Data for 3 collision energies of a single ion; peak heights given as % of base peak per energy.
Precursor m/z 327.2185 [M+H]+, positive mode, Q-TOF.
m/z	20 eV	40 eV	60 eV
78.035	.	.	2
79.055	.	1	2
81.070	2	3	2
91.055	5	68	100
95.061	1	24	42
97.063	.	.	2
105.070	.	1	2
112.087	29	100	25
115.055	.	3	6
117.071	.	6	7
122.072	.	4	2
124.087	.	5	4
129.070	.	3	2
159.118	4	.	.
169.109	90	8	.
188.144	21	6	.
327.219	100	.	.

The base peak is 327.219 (C19H27N4O+) when the collision energy is low and 91.055 (C7H7+) when it is high.
For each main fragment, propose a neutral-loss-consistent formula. 188.144 C13H18N+; 169.109 C7H13N4O+; 112.087 C5H10N3+; 95.061 C5H7N2+; 91.055 C7H7+. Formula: C19H26N4O. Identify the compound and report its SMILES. Cc1n[nH]c(C)c1NC(=O)CNC1CCCC1Cc1ccccc1.
